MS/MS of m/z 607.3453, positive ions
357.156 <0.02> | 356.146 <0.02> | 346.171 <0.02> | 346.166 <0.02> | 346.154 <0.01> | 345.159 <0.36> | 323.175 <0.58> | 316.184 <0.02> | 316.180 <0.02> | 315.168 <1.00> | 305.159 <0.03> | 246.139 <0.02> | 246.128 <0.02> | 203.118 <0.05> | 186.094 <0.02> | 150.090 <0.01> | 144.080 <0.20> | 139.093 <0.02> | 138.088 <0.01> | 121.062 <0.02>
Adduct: [2M+Na]+
Neutral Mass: 292.1787
Formula: C16H24N2O3
Fragments: 315.168 C16H24N2NaO3+; 203.118 C12H15N2O+
Smiles: Cc1noc(C2CC2)c1C(=O)NCC(O)C1CCCCC1
Instrument: Bruker timsTOF Pro 2
Collision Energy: 20/40/60 eV combined
Ccs: 249.3
